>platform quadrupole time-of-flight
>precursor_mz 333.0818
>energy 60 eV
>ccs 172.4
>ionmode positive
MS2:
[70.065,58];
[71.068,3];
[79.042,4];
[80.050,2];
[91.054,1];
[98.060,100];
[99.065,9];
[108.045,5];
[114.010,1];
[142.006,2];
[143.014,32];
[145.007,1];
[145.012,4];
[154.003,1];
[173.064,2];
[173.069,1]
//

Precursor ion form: [M+H]+. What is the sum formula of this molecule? C14H15ClF2N2O3. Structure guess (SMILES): O=C1CCCC(C(=O)Nc2cccc(Cl)c2OCC(F)F)N1.
